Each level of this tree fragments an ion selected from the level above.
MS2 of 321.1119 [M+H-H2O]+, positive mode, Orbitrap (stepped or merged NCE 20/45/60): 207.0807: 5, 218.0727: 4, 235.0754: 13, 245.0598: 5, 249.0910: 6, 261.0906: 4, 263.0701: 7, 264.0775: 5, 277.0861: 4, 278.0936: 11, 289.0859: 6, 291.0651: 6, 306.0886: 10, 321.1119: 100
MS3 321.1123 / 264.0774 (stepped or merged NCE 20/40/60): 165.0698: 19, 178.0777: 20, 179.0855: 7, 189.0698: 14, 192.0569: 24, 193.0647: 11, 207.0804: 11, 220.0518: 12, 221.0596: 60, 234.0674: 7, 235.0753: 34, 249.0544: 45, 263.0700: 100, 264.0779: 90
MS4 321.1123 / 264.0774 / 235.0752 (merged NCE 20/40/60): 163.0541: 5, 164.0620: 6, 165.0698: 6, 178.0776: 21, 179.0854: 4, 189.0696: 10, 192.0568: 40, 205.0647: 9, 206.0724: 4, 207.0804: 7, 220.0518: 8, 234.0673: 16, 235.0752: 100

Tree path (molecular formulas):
C20H17O4+, minus C3H5O gives C17H12O3+, minus CHO gives C16H11O2+
Q: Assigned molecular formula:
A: C20H18O5
Q: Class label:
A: Organoheterocyclic compounds / Benzofurans
Q: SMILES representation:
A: COc1ccc2oc(C(O)c3c(C)oc4ccc(OC)cc34)cc2c1
Q: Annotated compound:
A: (5-methoxy-1-benzofuran-2-yl)(5-methoxy-2-methyl-1-benzofuran-3-yl)methanol
